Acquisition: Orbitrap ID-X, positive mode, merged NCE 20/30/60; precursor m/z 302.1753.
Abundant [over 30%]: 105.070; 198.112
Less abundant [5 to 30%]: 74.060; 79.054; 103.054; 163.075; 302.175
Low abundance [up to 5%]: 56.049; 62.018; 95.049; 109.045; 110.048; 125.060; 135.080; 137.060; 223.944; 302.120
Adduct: [M+H]+
Neutral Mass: 301.1678
Precursor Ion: C18H24NO3+
Fragments: 198.112 C10H16NO3+; 163.075 C10H11O2+; 125.060 C7H9O2+; 105.070 C8H9+; 103.054 C8H7+; 79.054 C6H7+; 74.060 C3H8NO+; 56.049 C3H6N+
Formula: C18H23NO3
Rdbe: 8
Groups: alcohol, methoxy, secondary amine, benzene ring
Smiles: COc1cccc(OCC(O)CNC(C)c2ccccc2)c1
